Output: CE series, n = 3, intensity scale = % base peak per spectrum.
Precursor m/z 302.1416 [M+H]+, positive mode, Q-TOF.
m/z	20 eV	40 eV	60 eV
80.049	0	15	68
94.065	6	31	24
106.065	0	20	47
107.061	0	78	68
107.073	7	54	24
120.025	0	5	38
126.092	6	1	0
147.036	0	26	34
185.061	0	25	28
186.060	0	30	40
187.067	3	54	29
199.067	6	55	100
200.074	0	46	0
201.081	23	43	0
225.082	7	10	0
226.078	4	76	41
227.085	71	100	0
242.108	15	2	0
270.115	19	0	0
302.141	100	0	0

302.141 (C15H17FN5O+) rules the low-energy spectrum, and 199.067 (C12H8FN2+) rules the high-energy one.
Formula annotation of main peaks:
270.115 C14H13FN5+; 226.078 C13H9FN3+; 201.081 C12H10FN2+; 200.074 C12H9FN2+; 199.067 C12H8FN2+; 187.067 C11H8FN2+; 186.060 C11H7FN2+; 147.036 C8H4FN2+
What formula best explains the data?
C15H16FN5O
Any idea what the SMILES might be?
COC1CN(c2ccc(F)cc2C#N)CC1c1cn(C)nn1
